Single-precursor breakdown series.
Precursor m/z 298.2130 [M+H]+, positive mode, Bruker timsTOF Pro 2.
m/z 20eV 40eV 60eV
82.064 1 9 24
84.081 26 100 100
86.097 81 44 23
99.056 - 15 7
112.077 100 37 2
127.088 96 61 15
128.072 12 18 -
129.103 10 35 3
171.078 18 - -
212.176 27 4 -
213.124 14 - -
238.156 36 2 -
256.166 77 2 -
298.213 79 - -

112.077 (C6H10NO+) is most intense at low collision energy but is overtaken by 84.081 (C5H10N+) at high collision energy.
Propose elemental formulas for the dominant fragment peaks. 256.166 C12H22N3O3+; 238.156 C12H20N3O2+; 213.124 C10H17N2O3+; 212.176 C11H22N3O+; 171.078 C7H11N2O3+; 129.103 C6H13N2O+; 128.072 C6H10NO2+; 127.088 C6H11N2O+. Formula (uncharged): C15H27N3O3. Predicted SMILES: CC(C)OC(=O)N1CCC(NC(=O)N(C)CC2CC2)CC1. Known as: propan-2-yl 4-{[(cyclopropylmethyl)(methyl)carbamoyl]amino}piperidine-1-carboxylate.
